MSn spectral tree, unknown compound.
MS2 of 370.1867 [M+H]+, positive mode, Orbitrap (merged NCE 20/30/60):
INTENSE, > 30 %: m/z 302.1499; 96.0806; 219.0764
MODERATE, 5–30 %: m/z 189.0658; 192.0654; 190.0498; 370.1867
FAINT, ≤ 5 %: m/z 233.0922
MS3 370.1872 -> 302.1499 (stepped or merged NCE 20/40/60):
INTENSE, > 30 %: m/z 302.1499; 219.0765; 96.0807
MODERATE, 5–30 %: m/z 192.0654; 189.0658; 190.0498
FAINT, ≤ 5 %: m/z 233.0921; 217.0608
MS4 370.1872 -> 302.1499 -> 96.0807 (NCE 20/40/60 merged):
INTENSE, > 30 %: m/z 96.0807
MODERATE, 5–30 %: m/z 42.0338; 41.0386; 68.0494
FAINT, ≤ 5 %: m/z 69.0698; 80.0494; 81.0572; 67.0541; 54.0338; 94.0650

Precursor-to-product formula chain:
C19H24N5O3+ -(C3H4N2)-> C16H20N3O3+ -(C10H10N2O3)-> C6H10N+
formula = C19H23N5O3
smiles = O(C)c1cc2c(=O)[nH]c(CN3CCCC(n4ccnc4)C3)nc2cc1OC
